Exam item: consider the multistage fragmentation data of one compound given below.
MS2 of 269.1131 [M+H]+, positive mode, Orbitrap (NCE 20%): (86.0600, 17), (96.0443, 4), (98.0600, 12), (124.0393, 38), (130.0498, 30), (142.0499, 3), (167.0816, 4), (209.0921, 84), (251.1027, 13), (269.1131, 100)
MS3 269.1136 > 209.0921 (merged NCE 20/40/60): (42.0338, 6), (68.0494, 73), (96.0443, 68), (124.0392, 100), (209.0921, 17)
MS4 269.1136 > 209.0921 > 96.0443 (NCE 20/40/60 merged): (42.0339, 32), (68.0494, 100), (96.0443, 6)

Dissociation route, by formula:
C12H17N2O5+ -(C2H4O2)-> C10H13N2O3+ -(C5H7NO2)-> C5H6NO+
Question: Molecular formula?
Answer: C12H16N2O5
Question: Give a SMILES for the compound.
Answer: Cc1nc(C)c(C(=O)N2CCOCC2CC(=O)O)o1
